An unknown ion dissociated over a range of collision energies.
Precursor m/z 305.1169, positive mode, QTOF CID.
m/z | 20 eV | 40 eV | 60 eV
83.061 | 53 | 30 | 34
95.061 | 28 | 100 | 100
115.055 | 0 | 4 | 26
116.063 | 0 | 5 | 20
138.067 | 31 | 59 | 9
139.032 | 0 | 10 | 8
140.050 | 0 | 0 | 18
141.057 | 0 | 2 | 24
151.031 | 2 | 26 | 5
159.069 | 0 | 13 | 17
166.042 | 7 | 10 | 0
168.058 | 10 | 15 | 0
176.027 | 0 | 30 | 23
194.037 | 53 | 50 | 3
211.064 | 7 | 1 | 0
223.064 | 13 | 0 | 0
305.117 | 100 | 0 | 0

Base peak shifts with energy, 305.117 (C15H18ClN4O+) first, then 95.061 (C5H7N2+) at the top of the ramp.
Question: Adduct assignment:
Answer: [M+H]+
Question: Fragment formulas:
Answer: 223.064 C11H12ClN2O+; 194.037 C10H9ClNO+; 176.027 C10H7ClN+; 168.058 C9H11ClN+; 151.031 C9H8Cl+; 141.057 C10H7N+; 140.050 C10H6N+; 139.032 C8H8Cl+
Question: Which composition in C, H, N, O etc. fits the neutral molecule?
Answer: C15H17ClN4O
Question: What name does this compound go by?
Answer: 6-chloro-N-[(3-methyl-1H-pyrazol-4-yl)methyl]-1,2,3,4-tetrahydroisoquinoline-2-carboxamide
Question: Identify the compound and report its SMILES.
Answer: Cc1n[nH]cc1CNC(=O)N1CCc2cc(Cl)ccc2C1
